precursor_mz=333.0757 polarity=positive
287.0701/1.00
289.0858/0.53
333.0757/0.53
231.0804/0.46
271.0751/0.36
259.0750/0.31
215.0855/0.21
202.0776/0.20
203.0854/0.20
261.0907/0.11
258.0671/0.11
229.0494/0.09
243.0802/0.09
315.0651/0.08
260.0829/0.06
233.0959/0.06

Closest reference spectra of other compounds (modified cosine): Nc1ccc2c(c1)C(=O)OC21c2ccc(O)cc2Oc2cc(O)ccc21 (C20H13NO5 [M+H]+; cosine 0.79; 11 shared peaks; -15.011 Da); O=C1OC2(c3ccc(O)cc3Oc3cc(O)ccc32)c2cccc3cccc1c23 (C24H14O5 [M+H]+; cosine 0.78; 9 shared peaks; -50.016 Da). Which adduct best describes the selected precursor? [M+H]+. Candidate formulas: C20H12O5 (-0.2 ppm), C21H16S2 (-2.8 ppm), C15H15F3O3S (-2.9 ppm), C10H18FO9P (+3.5 ppm), C21H13FOS (+3.9 ppm); 48 CHNOPSFCl formulas within 5 ppm. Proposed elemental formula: C20H12O5. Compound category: Benzopyrans / 1-benzopyrans. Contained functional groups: lactone, phenol, benzene ring. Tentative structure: O=C1OC2(c3ccc(O)cc3Oc3cc(O)ccc32)c2ccccc21. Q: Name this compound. fluorescein. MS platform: Orbitrap ID-X. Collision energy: 60% (normalized).
